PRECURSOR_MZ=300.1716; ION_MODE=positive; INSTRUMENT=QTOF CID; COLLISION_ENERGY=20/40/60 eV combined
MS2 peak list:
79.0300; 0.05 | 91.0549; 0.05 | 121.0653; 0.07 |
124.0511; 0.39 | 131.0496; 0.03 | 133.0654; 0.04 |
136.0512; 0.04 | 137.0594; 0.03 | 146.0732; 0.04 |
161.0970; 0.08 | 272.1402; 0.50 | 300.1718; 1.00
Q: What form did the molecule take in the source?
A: [M+H]+
Q: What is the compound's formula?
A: C17H21N3O2
Q: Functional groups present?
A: methoxy, aniline nitrogen, benzene ring, pyrrolidine, pyrimidine
Q: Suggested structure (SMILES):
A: CCOc1cc(N2CCC(c3ccc(OC)cc3)C2)ncn1
